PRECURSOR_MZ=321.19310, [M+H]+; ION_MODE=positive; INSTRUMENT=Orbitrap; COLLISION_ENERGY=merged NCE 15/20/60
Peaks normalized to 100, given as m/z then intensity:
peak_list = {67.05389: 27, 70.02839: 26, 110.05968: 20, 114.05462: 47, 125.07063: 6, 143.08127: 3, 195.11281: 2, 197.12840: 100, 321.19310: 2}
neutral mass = 320.1848
precursor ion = C16H25N4O3+
fragments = 197.12840 C10H17N2O2+, 114.05462 C5H8NO2+, 110.05968 C6H8NO+, 70.02839 C3H4NO+, 67.05389 C5H7+
formula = C16H24N4O3
rdbe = 7
groups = urea; piperidine; morpholine; pyrimidine
smiles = CCc1cnc(OC2CCN(C(=O)N3CCOCC3)CC2)nc1
